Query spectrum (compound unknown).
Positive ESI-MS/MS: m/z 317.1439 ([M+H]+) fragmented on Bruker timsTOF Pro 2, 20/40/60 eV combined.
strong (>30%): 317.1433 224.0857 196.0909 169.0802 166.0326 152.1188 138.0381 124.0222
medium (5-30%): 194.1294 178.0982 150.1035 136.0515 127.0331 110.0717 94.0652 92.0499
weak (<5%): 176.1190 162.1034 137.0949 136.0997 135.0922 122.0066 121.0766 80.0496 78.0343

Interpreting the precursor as [M+H]+ gives M = 317.1439 - 1.0073, i.e. 316.1366 Da.
Of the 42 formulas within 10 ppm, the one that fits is C16H20N4OS (+2.7 ppm, RDBE 9).
Candidate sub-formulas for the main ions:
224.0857 C10H14N3OS+, loss of C6H7N
196.0909 C9H14N3S+, loss of C7H7NO
194.1294 C10H16N3O+, loss of C6H5NS
178.0982 C9H12N3O+, loss of C7H9NS
166.0326 C8H8NOS+, loss of C8H13N3
152.1188 C8H14N3+, loss of C8H7NOS
150.1035 C8H12N3+, loss of C8H9NOS
138.0381 C7H8NS+, loss of C9H13N3O
124.0222 C6H6NS+, loss of C10H15N3O
Match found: C16H20N4OS / c1ccnc(CSCC(=O)Nc2c3c(nn2C)CCCC3)c1
Positional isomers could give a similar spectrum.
